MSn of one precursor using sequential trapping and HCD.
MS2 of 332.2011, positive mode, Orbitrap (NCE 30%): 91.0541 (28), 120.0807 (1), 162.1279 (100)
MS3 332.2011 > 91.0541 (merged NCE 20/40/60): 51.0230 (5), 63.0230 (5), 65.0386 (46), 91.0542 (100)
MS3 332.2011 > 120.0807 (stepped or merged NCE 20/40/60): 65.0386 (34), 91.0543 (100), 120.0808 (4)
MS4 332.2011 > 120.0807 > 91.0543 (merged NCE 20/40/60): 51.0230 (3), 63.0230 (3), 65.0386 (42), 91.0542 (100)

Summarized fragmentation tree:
C23H26NO+ -(C16H19NO)-> C7H7+
C23H26NO+ -(C15H16O)-> C8H10N+ -(CH3N)-> C7H7+
{"adduct": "[M+H]+", "formula": "C23H25NO", "class": "Benzenoids / Naphthalenes", "smiles": "CC(C)N(CCC(=O)c1ccc2ccccc2c1)Cc1ccccc1"}
